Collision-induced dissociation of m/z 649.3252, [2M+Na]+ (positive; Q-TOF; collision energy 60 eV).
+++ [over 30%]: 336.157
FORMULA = C19H23NO3
